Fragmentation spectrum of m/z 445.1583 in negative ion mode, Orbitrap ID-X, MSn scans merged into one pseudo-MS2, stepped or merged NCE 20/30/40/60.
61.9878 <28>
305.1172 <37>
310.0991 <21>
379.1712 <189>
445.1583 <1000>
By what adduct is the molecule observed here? [M+Cl]-
Molecular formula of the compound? C22H28F2O5
Peak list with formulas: 379.1712 C21H25F2O4-
What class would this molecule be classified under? Steroids and steroid derivatives / Hydroxysteroids
Give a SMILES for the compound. CC1CC2C3CC(F)C4=CC(=O)C=CC4(C)C3(F)C(O)CC2(C)C1(O)C(=O)CO
